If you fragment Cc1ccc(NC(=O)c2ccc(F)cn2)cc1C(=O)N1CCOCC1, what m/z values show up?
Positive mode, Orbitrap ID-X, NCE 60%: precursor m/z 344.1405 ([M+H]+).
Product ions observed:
BEGIN PEAKS
add_peak(70.0286, 9)
add_peak(114.0348, 100)
add_peak(128.0493, 32)
add_peak(142.0297, 38)
add_peak(146.0599, 37)
add_peak(147.0603, 8)
add_peak(156.0442, 30)
add_peak(174.0550, 49)
add_peak(174.0713, 22)
add_peak(201.0821, 5)
add_peak(202.0661, 25)
add_peak(229.0770, 18)
END PEAKS
